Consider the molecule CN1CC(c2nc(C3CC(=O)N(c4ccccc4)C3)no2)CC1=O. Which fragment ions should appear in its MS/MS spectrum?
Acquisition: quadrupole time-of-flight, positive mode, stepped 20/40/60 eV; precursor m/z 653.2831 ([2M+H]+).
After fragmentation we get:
(202.098,8) = C11H12N3O+, (242.093,12) = C13H12N3O2+, (284.104,3) = C15H14N3O3+, (327.146,100) = C17H19N4O3+
Collision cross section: 236.4
